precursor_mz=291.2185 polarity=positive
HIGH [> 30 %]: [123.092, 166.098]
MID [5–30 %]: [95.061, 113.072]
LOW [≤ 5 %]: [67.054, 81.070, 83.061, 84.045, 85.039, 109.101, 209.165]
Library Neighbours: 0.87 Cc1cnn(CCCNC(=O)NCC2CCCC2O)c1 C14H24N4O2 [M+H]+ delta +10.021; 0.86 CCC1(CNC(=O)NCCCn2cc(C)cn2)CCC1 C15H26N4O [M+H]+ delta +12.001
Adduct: [M+H]+
Neutral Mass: 290.2107
Formula: C16H26N4O
Rdbe: 6
Smiles: Cc1cnn(CCCNC(=O)NCC(C2CC2)C2CC2)c1
Instrument: Bruker timsTOF Pro 2
Collision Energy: 40 eV
Ccs: 177.0
